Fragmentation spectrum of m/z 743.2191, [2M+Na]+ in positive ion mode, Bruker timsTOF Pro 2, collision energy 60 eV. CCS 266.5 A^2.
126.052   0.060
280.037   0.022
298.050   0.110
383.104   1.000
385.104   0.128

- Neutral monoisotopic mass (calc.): 360.1144
- Neutral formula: C18H20N2O4S
- Give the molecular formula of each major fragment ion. 126.052 C4H9NNaO2+
- Identify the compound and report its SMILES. CC(CC(=O)O)NC(=O)C(Cc1ccccc1)NC(=O)c1cccs1
- Name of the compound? 3-{3-phenyl-2-[(thiophen-2-yl)formamido]propanamido}butanoic acid
